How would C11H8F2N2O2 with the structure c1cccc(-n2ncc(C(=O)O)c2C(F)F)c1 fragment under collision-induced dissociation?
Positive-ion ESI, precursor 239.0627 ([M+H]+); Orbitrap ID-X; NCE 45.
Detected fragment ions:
155.060 100 C10H7N2+
95.049 58
171.055 42 C10H7N2O+
154.046 30
104.049 28
175.066 28 C10H8FN2+
148.055 23
128.049 22 C9H6N+
145.076 21 C9H9N2+
178.046 16 C10H6F2N+
199.050 15 C11H7N2O2+
195.072 14 C10H9F2N2+
143.060 13 C9H7N2+
239.062 13 C11H9F2N2O2+
221.051 12 C11H7F2N2O+
77.038 12 C6H5+
105.044 12
